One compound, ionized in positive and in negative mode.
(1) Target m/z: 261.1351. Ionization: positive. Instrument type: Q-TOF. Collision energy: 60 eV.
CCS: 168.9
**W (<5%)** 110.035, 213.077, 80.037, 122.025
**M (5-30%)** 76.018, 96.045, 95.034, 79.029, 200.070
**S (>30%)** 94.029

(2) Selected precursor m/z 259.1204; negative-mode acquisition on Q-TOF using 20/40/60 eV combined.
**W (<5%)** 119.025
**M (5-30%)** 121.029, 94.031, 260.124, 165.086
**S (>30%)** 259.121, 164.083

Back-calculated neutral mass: 260.1278 from 261.1351 as [M+H]+, 260.1277 from 259.1204 as [M-H]-.
Give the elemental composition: C13H16N4O2
Write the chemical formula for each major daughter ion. from the [M+H]+ precursor, 110.035 C4H4N3O+; 96.045 C5H6NO+; 94.029 C5H4NO+; 79.029 C4H3N2+; 76.018 C5H2N+
Compound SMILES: CCCCc1cc(NC(=O)c2cncc(O)c2)[nH]n1
